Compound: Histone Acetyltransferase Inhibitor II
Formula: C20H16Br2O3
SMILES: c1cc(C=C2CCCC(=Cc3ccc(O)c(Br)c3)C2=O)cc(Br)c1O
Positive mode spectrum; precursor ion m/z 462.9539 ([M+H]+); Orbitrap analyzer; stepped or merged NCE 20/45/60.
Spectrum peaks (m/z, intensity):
462.9550 22 C20H17Br2O3+
383.0281 2 C20H16BrO3+
287.1086 2
212.0834 6 C14H12O2+
200.9554 2
200.0833 3
199.0759 4
198.9394 3
197.0599 3
186.0676 9 C12H10O2+
184.9599 81
184.0883 17 C13H12O+
183.0807 6 C13H11O+
171.0807 3 C12H11O+
160.0520 36 C10H8O2+
158.0725 9 C11H10O+
145.0650 2 C10H9O+
144.0570 5 C10H8O+
132.0568 100 C9H8O+
131.0490 6 C9H7O+
